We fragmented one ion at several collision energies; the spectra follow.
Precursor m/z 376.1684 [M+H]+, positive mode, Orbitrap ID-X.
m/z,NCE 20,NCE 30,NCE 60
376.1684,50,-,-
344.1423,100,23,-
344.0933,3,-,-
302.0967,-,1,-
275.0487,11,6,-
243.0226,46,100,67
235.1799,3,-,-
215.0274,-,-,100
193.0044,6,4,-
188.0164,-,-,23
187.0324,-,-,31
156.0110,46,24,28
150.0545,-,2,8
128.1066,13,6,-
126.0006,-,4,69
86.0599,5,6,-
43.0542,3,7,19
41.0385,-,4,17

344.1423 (C18H22N3O2S+) is most intense at low collision energy but is overtaken by 215.0274 (C11H7N2OS+) at high collision energy.
formula	C19H25N3O3S
smiles	CCCN(CCC)C(=O)c1ccc(NC(=O)c2scnc2COC)cc1
